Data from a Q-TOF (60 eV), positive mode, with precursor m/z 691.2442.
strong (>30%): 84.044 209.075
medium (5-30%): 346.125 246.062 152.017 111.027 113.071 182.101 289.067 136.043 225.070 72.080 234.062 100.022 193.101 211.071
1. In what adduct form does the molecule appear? [2M+H]+
2. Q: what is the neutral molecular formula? C14H23N3O3S2
3. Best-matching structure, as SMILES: CCN(CC)S(=O)(=O)c1ccc(CCNC(=O)N2CCC2)s1
